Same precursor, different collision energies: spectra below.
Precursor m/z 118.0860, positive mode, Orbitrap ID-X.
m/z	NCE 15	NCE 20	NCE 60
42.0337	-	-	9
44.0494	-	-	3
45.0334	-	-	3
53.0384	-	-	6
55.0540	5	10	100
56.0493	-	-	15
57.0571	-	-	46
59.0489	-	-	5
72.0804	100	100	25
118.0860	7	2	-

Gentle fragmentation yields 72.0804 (C4H10N+) as the main ion, while stronger fragmentation makes 55.0540 (C4H7+) the main ion.
Precursor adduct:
[M+H]+
Proposed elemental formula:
C5H11NO2
Molecular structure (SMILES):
CC(C)C(N)C(=O)O
So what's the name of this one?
L-valine
Known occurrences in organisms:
Caenorhabditis elegans, Pisum sativum, Solanum lycopersicum, Punica granatum and others
